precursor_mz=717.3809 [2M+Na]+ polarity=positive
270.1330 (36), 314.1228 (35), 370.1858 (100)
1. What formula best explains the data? C17H25N5O3
2. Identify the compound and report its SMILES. N(CC(C)(C)NC(=O)Cn1nnc2ccccc21)C(=O)OC(C)(C)C
3. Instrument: Bruker timsTOF Pro 2
4. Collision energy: stepped 20/40/60 eV
5. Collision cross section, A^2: 262.1
